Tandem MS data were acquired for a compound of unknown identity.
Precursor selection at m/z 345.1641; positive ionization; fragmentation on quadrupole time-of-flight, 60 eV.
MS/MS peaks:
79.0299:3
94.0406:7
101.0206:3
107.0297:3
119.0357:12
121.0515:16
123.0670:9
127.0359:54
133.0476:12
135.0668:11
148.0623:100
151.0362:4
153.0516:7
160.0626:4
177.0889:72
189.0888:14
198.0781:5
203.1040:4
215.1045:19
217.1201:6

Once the [M+H]+ adduct is accounted for, M = 345.1641 - 1.0073 = 344.1568 Da.
Formula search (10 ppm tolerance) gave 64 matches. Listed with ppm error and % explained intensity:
C14H19F3N6O -1.2 ppm, 90%
C17H18F2N6 +2.1 ppm, 97%
C11H20N8O5 +3.4 ppm, 86%
C10H21N10O2P -5.3 ppm, 92%
The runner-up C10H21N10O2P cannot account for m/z 107.0297, which C17H18F2N6 explains as C7H4F+.
Since C17H18F2N6 explains more fragment intensity than any rival, it was chosen (+2.1 ppm, RDBE 11).
Explaining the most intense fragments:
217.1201 C10H13N6+, loss of C7H6F2
215.1045 C10H11N6+, loss of C7H8F2
189.0888 C8H9N6+, loss of C9H10F2
177.0889 C7H9N6+, loss of C10H10F2
153.0516 C9H7F2+, loss of C8H12N6
148.0623 C6H6N5+, loss of C11H13F2N
135.0668 C6H7N4+, loss of C11H12F2N2
127.0359 C7H5F2+, loss of C10H14N6
119.0357 C5H3N4+, loss of C12H16F2N2
For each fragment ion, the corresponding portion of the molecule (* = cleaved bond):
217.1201 *C1CCN(c2nc(N)c3cnn(C)c3n2)C1
215.1045 *C1CCN(c2nc(N)c3cnn(C)c3n2)C1
148.0623 *c1nc(N)c2cnn(C)c2n1
135.0668 *c1nc(*)c2cnn(C)c2n1
Identified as Cn1ncc2c(N)nc(N3CCC(Cc4ccc(F)c(F)c4)C3)nc21 (molecular formula C17H18F2N6).
